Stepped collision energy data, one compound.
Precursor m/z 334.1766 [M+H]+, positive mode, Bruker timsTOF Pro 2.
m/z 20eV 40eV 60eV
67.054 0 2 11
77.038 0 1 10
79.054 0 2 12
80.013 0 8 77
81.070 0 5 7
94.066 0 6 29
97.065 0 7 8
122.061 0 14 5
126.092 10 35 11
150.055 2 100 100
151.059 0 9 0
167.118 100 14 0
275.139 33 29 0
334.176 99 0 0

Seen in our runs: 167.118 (C9H15N2O+) tops the low-energy scan, 150.055 (C8H8NO2+) tops the high-energy scan.
1. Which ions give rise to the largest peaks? 275.139 C15H19N2O3+, 167.118 C9H15N2O+, 150.055 C8H8NO2+, 126.092 C7H12NO+, 122.061 C7H8NO+, 94.066 C6H8N+, 80.013 C4H2NO+, 79.054 C6H7+
2. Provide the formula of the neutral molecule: C17H23N3O4
3. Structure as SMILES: CNC(=O)C12CCOCC1CN(C(=O)c1onc3c1CCCC3)C2
